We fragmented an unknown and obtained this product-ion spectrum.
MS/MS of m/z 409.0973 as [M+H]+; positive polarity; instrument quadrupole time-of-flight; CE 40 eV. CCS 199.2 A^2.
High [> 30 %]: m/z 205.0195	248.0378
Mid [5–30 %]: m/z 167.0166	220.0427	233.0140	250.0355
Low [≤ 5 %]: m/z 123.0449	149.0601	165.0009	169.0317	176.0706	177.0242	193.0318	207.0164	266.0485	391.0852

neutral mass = 408.0892
precursor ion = C20H17N4O4S+
fragments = 248.0378 C12H10NO3S+, 220.0427 C11H10NO2S+
formula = C20H16N4O4S
rdbe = 15
groups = amide; methoxy; benzene ring; thiazole
smiles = COc1cccc(-c2nc(C(=O)Nc3cccc(-c4nnco4)c3)cs2)c1OC
